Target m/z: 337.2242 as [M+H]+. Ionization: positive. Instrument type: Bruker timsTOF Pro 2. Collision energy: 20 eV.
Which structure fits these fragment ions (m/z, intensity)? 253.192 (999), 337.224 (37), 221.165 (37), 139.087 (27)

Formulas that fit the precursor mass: C17H28N4O3 (+2.3 ppm), C16H32O7 (+6.3 ppm), C12H26F2N8O (-8.4 ppm), C15H27F3N4O (+9.6 ppm); 18 CHNOPSFCl formulas within 10 ppm. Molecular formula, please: C17H28N4O3. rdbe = 6. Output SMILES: COC1CC(c2nnc(C)o2)N(CC(=O)N(C)C2CCCCC2)C1. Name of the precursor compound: N-cyclohexyl-2-[(2R,4R)-4-methoxy-2-(5-methyl-1,3,4-oxadiazol-2-yl)pyrrolidin-1-yl]-N-methylacetamide.
